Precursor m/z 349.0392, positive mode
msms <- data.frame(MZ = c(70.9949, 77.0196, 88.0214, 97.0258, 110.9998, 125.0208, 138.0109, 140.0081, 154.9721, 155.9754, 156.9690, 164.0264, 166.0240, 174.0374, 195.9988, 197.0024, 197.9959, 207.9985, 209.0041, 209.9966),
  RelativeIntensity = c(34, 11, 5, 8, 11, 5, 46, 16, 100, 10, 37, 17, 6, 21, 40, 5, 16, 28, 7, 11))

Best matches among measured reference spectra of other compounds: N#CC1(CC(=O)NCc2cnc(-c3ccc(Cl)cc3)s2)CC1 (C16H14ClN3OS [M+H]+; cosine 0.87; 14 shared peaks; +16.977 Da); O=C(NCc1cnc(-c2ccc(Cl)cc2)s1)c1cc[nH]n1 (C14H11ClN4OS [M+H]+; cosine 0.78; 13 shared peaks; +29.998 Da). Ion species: [M+H]+. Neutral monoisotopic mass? 348.0311. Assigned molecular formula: C14H12ClF3N2OS. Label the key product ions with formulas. 207.9985 C10H7ClNS+; 195.9988 C9H7ClNS+; 174.0374 C10H8NS+; 110.9998 C6H4Cl+; 77.0196 C3H3F2+. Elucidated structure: O=C(CCC(F)(F)F)NCc1cnc(-c2ccc(Cl)cc2)s1. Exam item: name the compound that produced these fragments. N-{[2-(4-chlorophenyl)-1,3-thiazol-5-yl]methyl}-4,4,4-trifluorobutanamide. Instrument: Bruker timsTOF Pro 2. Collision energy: 60 eV. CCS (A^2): 175.6.
